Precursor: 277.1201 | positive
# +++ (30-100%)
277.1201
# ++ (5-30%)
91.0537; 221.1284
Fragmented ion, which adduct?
[M+Na]+
Formula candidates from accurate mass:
C17H18O2 (+0.8 ppm), C11H24Cl2N2 (-3.0 ppm), C9H22N2O4S (+3.3 ppm); 10 CHNOPSFCl formulas within 5 ppm
Formula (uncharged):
C17H18O2
Degrees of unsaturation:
9
Connectivity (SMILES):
CC(C)OC(C(=O)c1ccccc1)c1ccccc1
Name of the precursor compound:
Benzoin isopropyl ether
Which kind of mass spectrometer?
Orbitrap ID-X
Collision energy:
stepped or merged NCE 20/30/60
